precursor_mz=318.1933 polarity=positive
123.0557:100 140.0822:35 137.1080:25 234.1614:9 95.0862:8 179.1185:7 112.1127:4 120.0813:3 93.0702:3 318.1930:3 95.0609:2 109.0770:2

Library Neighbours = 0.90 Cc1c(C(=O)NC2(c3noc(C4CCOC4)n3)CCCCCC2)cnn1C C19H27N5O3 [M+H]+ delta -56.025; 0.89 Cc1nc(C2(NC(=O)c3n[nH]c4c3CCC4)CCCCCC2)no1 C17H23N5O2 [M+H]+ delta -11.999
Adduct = [M+H]+
Formula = C16H23N5O2
Fragments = 140.0822 C6H10N3O+, 137.1080 C8H13N2+, 123.0557 C6H7N2O+
Smiles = Cc1nc(C2(NC(=O)c3n[nH]c(C)c3C)CCCCCC2)no1
Instrument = Bruker timsTOF Pro 2
Collision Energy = 20/40/60 eV combined
Ccs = 175.5
